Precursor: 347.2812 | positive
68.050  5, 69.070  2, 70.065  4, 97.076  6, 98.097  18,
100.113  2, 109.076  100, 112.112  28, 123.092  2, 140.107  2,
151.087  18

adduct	[M+H]+
neutral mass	346.2733
candidate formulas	C20H34N4O (+1.9 ppm), C18H39N2O2P (-2.9 ppm), C20H42S2 (+3.3 ppm), C19H38O5 (+5.8 ppm); 9 CHNOPSFCl formulas within 10 ppm
formula	C20H34N4O
precursor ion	C20H35N4O+
fragments	112.112 C7H14N+, 109.076 C6H9N2+, 98.097 C6H12N+
smiles	Cc1n[nH]c(C)c1CCC(=O)N1CCCC(CN2CCC(C)CC2)C1
instrument	Bruker timsTOF Pro 2
collision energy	60 eV
ccs	179.8
